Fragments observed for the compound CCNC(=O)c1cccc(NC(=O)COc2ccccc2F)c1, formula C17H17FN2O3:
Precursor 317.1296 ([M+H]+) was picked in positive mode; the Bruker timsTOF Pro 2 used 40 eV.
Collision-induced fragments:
mz = 205.0977 164.0953 160.0398 134.0608 133.0527 125.0405 106.0658 105.0578
abundance = 999 282 417 466 281 233 269 298
ann = [C11H13N2O2+] - [C9H6NO2+] - [C8H7NO+] [C7H6FO+] - [C7H7N+]
CCS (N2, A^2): 179.9
